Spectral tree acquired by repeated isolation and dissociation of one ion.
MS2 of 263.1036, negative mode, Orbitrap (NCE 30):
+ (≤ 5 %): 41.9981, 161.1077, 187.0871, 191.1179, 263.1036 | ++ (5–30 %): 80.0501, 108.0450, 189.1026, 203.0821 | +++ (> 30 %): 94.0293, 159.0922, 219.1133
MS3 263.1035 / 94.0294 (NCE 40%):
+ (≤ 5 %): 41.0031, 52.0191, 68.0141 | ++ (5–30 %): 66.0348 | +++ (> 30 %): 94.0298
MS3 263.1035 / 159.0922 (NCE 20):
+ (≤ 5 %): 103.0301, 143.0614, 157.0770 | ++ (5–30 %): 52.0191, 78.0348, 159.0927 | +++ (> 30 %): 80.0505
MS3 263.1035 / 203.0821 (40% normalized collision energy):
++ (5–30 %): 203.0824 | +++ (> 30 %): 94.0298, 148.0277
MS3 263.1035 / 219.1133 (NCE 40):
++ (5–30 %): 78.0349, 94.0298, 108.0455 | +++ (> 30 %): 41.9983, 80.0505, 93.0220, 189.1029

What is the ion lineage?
C13H15N2O4-, minus C8H11NO3 gives C5H4NO-
C13H15N2O4-, minus C3H4O4 gives C10H11N2-
C13H15N2O4-, minus C2H4O2 gives C11H11N2O2-
C13H15N2O4-, minus CO2 gives C12H15N2O2-
{"adduct": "[M-H]-", "formula": "C13H16N2O4", "smiles": "O=C(O)C(CC1CC1)NC(=O)c1cc(OC)ccn1"}
